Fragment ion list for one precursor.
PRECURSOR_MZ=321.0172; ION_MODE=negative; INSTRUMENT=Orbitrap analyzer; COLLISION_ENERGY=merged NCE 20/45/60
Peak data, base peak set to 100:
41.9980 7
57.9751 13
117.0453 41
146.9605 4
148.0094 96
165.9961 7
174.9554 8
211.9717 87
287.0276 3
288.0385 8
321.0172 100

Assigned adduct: [M-H]-. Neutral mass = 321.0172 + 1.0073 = 322.0245 Da.
Of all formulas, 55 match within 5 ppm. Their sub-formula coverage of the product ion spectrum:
C11H7ClF4N4O +0.1 ppm, 84%
C14H11FN2O2S2 -0.4 ppm, 97%
C10H7F4N4O2P +0.6 ppm, 87%
C6H13ClF2N6OS2 -1.3 ppm, 97%
Parsimony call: C14H11FN2O2S2 (-0.4 ppm, RDBE 10) beats C6H13ClF2N6OS2, which covers the fragments equally but needs more heteroatom kinds.
Fragment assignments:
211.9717 C7H4N2O2S2-, loss of C7H6F
165.9961 C7H4NO2S-, loss of C7H6FNS
148.0094 C7H4N2S-, loss of C7H6FO2S
117.0453 C7H5N2-, loss of C7H5FO2S2
57.9751 CNS-, loss of C13H10FNO2S
Matched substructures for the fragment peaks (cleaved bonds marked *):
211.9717 *SC1=NS(=O)(=O)c2ccccc2N1
This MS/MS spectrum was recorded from O=S1(=O)N=C(SCc2ccc(F)cc2)Nc2ccccc21, which has the formula C14H11FN2O2S2.
